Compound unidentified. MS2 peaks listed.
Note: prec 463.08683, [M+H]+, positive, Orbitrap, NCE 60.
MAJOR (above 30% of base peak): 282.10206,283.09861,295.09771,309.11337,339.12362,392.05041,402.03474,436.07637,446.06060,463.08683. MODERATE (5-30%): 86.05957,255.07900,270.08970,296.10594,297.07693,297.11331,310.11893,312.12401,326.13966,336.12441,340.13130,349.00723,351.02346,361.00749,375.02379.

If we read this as [M+H]+, the neutral should be 463.08683 - 1.0073 = 462.0796 Da.
Elemental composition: C22H19BrN6O, -1.8 ppm, RDBE 16.
Proposed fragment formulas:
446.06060 C22H17BrN5O+, loss of ammonia (H3N)
402.03474 C20H13BrN5+, loss of C2H7NO
392.05041 C19H15BrN5+, loss of C3H5NO
283.09861 C18H11N4+, loss of C4H9BrN2O
86.05957 C4H8NO+, loss of C18H12BrN5
Q: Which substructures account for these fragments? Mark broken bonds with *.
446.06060 *c1ncnc2nc(-c3ccc(N4CCOCC4)nc3)cc(-c3cccc(Br)c3)c12
86.05957 *N1CCOCC1
Confirmed: Nc1ncnc2nc(-c3ccc(N4CCOCC4)nc3)cc(-c3cccc(Br)c3)c12 (C22H19BrN6O).
To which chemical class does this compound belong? Bipyridines and oligopyridines
